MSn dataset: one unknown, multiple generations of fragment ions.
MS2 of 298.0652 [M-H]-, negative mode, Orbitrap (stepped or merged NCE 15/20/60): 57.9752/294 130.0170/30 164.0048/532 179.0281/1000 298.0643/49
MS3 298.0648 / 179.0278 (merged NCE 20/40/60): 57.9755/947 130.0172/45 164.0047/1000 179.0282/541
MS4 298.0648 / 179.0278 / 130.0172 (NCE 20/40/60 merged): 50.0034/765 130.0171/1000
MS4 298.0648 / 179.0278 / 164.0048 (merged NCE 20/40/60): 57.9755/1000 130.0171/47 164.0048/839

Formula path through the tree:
C15H12N3O2S-, minus C7H5NO gives C8H7N2OS-, minus CH3 gives C7H4N2OS-
Q: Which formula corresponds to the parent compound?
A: C15H13N3O2S
Q: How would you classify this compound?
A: Benzene and substituted derivatives / N-phenylureas
Q: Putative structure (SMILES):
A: COc1ccc2nc(NC(=O)Nc3ccccc3)sc2c1
Q: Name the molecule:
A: Frentizole
